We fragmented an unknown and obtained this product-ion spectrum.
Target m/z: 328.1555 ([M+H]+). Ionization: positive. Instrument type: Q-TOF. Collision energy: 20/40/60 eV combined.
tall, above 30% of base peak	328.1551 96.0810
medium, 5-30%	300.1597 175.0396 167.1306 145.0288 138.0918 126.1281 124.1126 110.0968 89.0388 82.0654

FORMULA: C19H21NO4
SMILES: O=C(COc1ccc2ccc(=O)oc2c1)N1CCCC(C2CC2)C1
